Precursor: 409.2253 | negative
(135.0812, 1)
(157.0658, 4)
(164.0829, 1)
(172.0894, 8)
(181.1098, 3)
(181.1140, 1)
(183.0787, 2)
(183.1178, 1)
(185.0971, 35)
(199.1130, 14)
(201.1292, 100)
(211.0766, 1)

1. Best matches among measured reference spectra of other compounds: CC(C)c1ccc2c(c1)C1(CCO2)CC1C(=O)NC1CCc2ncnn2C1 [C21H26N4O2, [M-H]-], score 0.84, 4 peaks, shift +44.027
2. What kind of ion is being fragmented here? [M-H]-
3. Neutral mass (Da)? 410.2318
4. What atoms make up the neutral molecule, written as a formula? C23H30N4O3
5. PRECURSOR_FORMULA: C23H29N4O3-
6. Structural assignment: n1c(COC)nc2n1CC(NC(=O)C1CC13CCOc1ccc(C(C)C)cc13)CC2
7. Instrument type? Bruker timsTOF Pro 2
8. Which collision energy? 60 eV
9. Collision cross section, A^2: 213.4
